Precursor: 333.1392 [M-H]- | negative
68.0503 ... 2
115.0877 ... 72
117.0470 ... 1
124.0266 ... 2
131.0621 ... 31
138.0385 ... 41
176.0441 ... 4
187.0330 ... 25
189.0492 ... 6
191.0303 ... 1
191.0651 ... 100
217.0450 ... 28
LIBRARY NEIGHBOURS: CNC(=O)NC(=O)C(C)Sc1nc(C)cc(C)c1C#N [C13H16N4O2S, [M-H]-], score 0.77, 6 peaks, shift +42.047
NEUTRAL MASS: 334.1463
FORMULA: C16H22N4O2S
RDBE: 8
SMILES: Cc1cc(C)c(C#N)c(SC(C)C(=O)NC(=O)NCC(C)C)n1
INSTRUMENT: Bruker timsTOF Pro 2
COLLISION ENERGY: 40 eV
CCS: 185.1
